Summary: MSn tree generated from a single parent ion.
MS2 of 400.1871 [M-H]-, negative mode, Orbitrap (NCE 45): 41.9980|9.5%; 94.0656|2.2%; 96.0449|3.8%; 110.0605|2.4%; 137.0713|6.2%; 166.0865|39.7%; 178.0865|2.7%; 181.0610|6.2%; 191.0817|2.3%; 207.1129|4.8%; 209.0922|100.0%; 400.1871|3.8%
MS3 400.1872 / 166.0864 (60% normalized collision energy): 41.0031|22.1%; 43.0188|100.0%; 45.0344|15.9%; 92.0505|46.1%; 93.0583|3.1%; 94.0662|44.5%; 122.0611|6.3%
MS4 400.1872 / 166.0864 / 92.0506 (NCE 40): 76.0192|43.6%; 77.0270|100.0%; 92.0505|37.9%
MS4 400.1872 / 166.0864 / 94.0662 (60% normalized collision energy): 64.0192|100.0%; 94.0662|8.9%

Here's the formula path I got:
C21H26N3O5-, minus C12H14N2O3 gives C9H12NO2-, minus C3H6O2 gives C6H6N-
C21H26N3O5-, minus C12H14N2O3 gives C9H12NO2-, minus C3H4O2 gives C6H8N-
Question: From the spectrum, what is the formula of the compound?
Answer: C21H27N3O5
Question: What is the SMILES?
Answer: CCOC(=O)c1c(C)[nH]c(C(=O)N2CCCC(C(=O)NCc3ccco3)C2)c1C
Question: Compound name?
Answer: ETHYL 5-(3-{[(FURAN-2-YL)METHYL]CARBAMOYL}PIPERIDINE-1-CARBONYL)-2,4-DIMETHYL-1H-PYRROLE-3-CARBOXYLATE
